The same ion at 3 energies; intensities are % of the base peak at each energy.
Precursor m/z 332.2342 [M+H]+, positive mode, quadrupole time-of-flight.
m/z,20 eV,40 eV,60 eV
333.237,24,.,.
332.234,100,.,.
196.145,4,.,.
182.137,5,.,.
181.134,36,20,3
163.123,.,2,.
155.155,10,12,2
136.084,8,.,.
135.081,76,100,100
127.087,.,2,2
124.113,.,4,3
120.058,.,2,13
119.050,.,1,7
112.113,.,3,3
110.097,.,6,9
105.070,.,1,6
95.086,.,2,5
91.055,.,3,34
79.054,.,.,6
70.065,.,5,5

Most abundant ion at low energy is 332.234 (C19H30N3O2+); at high energy it is 135.081 (C9H11O+).
{"formula": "C19H29N3O2", "smiles": "COc1ccc(CNC(=O)N2CCCC3CN(C)CCC32)cc1C"}
